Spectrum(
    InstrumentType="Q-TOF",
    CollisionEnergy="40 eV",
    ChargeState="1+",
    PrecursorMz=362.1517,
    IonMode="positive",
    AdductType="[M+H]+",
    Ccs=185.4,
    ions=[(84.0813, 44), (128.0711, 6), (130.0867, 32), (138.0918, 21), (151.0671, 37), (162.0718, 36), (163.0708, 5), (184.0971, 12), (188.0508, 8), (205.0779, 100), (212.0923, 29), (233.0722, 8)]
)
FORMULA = C18H20FN3O4
GROUPS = carboxylic acid; amide; benzene ring; piperidine; aryl fluoride
SMILES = c1cc(-c2noc(CCC(=O)N3CCCCC3C(=O)O)n2)cc(F)c1C
